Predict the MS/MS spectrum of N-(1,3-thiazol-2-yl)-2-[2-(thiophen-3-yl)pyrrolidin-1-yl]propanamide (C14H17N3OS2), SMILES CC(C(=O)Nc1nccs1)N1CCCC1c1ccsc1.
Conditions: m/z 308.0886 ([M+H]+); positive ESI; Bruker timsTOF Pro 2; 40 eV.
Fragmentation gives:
137.042	100,
180.085	32,
97.011	11,
103.055	8,
135.027	6,
101.017	3,
91.055	2
CCS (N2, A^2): 168.3
